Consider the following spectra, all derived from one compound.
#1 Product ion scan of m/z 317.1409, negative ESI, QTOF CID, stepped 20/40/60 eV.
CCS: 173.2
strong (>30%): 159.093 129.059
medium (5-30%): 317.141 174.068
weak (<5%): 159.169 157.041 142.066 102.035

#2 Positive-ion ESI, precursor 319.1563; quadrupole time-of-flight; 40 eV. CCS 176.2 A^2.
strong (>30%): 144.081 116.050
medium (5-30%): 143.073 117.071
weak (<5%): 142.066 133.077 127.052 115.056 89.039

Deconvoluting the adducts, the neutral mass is 318.1482 from 317.1409 as [M-H]-; 318.1490 from 319.1563 as [M+H]+.
Formula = C19H18N4O
Fragments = from the [M+H]+ precursor, 144.081 C10H10N+; 143.073 C10H9N+; 116.050 C8H6N+
Smiles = N#Cc1ccc(CNC(=O)NCCc2cccc3[nH]ccc23)cc1
